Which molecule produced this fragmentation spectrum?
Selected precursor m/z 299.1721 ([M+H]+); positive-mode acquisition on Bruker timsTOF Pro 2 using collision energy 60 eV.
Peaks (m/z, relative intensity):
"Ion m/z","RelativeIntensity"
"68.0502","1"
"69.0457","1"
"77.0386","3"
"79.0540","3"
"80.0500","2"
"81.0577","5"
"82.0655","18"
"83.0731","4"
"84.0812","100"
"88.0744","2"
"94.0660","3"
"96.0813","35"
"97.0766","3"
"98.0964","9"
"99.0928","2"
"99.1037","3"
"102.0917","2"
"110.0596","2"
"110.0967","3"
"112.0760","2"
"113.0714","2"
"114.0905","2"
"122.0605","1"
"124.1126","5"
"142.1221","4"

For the [M+H]+ case the neutral comes to 299.1721 - 1.0073 = 298.1648 Da.
Of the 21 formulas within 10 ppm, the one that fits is C13H22N4O4 (+2.4 ppm, RDBE 5).
Main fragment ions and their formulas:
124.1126 C8H14N+, loss of C5H9N3O4
98.0964 C6H12N+, loss of C7H11N3O4
96.0813 C6H10N+, loss of C7H13N3O4
84.0812 C5H10N+, loss of C8H13N3O4
83.0731 C5H9N+, loss of C8H14N3O4
82.0655 C5H8N+, loss of C8H15N3O4
81.0577 C5H7N+, loss of C8H16N3O4
Bond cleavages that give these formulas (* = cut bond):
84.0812 *C1CCN(*)C1C
83.0731 *C1CCN(*)C1C
82.0655 *C1CCN(*)C1C
81.0577 *C1CCN(*)C1C
We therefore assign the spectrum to Cc1nn(CC(=O)N2CCC(N(C)CCO)C2C)c(=O)o1, a compound of formula C13H22N4O4.
